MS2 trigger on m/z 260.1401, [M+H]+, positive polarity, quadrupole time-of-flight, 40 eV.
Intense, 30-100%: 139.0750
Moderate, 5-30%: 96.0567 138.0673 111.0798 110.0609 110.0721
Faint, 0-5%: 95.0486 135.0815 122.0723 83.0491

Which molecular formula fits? C14H17N3O2. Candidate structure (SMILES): CCc1ccccc1OCc1nnc2n1CCOC2.
